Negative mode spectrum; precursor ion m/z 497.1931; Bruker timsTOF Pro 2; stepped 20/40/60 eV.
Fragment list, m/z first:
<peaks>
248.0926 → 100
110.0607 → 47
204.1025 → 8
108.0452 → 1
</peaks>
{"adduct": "[2M-H]-", "neutral_mass": "249.1001", "formula": "C13H15NO4", "precursor_ion": "C26H29N2O8-", "name": "5-{[(cyclopent-3-en-1-yl)formamido]methyl}-2-methylfuran-3-carboxylic acid", "smiles": "Cc1oc(CNC(=O)C2CC=CC2)cc1C(=O)O"}
